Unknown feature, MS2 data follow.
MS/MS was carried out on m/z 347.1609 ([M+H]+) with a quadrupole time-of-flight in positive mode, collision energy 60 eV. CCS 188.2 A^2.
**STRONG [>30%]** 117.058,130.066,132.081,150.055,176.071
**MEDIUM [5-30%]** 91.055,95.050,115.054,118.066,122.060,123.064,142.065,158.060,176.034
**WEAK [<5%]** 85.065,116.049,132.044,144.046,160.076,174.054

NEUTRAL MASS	346.1529
PRECURSOR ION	C18H23N2O5+
DIAGNOSTIC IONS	91.055 = benzyl/tropylium
FORMULA	C18H22N2O5
SMILES	COC1(CC(=O)NC2CCc3cc(C(=O)O)ccc3NC2=O)CCC1
